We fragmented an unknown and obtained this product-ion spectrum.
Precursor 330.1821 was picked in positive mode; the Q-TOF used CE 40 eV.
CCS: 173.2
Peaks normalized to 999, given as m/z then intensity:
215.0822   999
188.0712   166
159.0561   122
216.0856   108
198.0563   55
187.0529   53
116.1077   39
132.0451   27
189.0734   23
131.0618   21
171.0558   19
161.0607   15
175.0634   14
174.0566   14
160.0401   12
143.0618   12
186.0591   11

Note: [M+H]+ assumed; M = 330.1821 - 1.0073 = 329.1748 Da.
Mass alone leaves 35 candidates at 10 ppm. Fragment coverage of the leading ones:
C18H23N3O3 +2.7 ppm, 89%
C13H24ClN7O +5.3 ppm, 77%
C12H24N7O2P +5.8 ppm, 76%
C18H23N3O3 is favoured by the fragmentation data (+2.7 ppm; RDBE 9).
Observed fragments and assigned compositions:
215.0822 C12H11N2O2+, loss of C6H13NO
198.0563 C12H8NO2+, loss of C6H16N2O
159.0561 C9H7N2O+, loss of C9H17NO2
116.1077 C6H14NO+, loss of C12H10N2O2
Substructures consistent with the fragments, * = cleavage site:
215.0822 *Cc1c[nH]nc1-c1ccc2c(c1)OCCO2
116.1077 *N1CCCOC(C)C1
It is 4-{[3-(2,3-dihydro-1,4-benzodioxin-6-yl)-1H-pyrazol-4-yl]methyl}-2-methyl-1,4-oxazepane, C18H23N3O3; SMILES string CC1CN(Cc2c[nH]nc2-c2ccc3c(c2)OCCO3)CCCO1.
